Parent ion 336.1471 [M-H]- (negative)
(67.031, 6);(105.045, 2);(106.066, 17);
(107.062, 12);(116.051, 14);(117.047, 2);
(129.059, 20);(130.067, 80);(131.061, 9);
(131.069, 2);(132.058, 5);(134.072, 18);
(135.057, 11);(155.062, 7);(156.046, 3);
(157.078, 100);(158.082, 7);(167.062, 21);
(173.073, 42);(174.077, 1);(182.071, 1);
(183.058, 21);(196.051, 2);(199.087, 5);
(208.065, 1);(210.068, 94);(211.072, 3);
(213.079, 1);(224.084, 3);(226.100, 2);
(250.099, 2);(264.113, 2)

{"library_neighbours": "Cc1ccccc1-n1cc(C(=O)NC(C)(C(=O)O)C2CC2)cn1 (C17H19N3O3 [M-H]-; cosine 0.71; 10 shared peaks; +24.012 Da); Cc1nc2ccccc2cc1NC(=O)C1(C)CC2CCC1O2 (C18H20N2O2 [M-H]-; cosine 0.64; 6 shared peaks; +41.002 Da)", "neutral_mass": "337.1539", "formula": "C18H19N5O2", "fragments": "210.068 C12H8N3O-, 183.058 C11H7N2O-, 173.073 C10H9N2O-, 167.062 C11H7N2-, 157.078 C10H9N2-, 134.072 C7H8N3-, 107.062 C6H7N2-, 106.066 C7H8N-", "groups": "amide; alcohol; benzene ring; pyrazole", "name": "N-[(1S,2R,3R)-3-hydroxy-2-(1H-pyrazol-1-yl)cyclobutyl]-1-(2-methylphenyl)-1H-pyrazole-4-carboxamide", "smiles": "O=C(NC1CC(O)C1n1cccn1)c1cnn(-c2ccccc2C)c1", "instrument": "Bruker timsTOF Pro 2", "collision_energy": "40 eV", "ccs": "186.2"}
